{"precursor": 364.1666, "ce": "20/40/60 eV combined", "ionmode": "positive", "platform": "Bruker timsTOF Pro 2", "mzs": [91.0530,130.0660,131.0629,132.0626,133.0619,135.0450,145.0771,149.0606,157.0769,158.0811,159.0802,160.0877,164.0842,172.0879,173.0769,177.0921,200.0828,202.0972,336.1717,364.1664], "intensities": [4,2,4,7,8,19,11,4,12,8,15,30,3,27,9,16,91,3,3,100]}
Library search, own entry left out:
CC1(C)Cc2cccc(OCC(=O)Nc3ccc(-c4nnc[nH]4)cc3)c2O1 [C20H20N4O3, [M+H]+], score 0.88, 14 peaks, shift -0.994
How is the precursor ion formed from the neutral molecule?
[M+H]+
Formula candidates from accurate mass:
C14H21N9OS (+1.0 ppm), C21H21N3O3 (+2.8 ppm), C19H23F2N3S (+3.4 ppm), C17H25F3NO2P (+5.0 ppm); 68 CHNOPSFCl formulas within 10 ppm
Which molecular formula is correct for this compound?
C21H21N3O3
Q: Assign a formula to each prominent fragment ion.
200.0828 C11H10N3O+; 172.0879 C10H10N3+; 160.0877 C9H10N3+
Propose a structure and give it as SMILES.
CC1(C)Cc2cccc(OCC(=O)Nc3ccc(-n4cccn4)cc3)c2O1
Proper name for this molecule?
2-[(2,2-dimethyl-2,3-dihydro-1-benzofuran-7-yl)oxy]-N-[4-(1H-pyrazol-1-yl)phenyl]acetamide
